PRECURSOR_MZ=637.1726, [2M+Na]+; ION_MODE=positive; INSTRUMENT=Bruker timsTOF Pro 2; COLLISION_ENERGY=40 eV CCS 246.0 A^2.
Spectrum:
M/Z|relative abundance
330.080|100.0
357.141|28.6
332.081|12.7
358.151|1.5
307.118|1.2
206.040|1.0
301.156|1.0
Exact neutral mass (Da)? 307.0912. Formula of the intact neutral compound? C12H21NO4S2. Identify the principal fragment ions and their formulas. 330.080 C12H21NNaO4S2+. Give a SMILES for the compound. c1ccsc1S(=O)(=O)NC(CO)CC(O)C(C)(C)C.
